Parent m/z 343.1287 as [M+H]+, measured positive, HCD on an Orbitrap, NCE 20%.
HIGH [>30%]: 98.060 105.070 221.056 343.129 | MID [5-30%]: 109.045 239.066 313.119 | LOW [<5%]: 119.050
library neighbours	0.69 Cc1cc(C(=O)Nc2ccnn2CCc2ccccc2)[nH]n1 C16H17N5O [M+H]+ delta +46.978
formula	C19H19FN2OS
fragments	313.119 C18H18FN2S+; 239.066 C11H12FN2OS+; 221.056 C11H10FN2S+; 109.045 C7H6F+; 105.070 C8H9+
diagnostic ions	109.045 = fluorobenzyl
smiles	C(Sc1ncc(CO)n1Cc1ccc(C)cc1)c1ccccc1F
